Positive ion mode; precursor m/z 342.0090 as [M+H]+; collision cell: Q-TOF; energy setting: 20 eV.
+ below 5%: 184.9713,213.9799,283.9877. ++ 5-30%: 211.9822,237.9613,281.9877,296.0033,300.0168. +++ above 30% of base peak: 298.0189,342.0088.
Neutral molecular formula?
C12H12BrN3O4
Which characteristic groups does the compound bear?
carboxylic acid, amide, methoxy, pyridine, imidazole, aryl bromide
Give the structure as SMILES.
COC(C)(C(=O)O)C(=O)Nc1cnc2cc(Br)ccn12
